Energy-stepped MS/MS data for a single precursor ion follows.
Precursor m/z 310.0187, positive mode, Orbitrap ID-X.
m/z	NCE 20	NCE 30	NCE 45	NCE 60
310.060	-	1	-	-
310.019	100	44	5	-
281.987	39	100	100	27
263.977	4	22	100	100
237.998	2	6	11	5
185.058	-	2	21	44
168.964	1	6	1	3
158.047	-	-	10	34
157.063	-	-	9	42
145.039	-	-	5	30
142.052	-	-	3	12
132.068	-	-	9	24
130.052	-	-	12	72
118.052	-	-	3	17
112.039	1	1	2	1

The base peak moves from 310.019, C12H13BrN3O2+, at the lowest energy to 263.977, C10H7BrN3O+, at the highest.
Q: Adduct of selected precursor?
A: [M+H]+
Q: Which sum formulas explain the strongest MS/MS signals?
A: 281.987 C10H9BrN3O2+; 263.977 C10H7BrN3O+; 237.998 C9H9BrN3+; 185.058 C10H7N3O+; 157.063 C9H7N3+; 142.052 C9H6N2+
Q: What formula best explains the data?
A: C12H12BrN3O2
Q: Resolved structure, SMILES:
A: C(C)OC(=O)c1cnn(-c2cccc(Br)c2)c1N
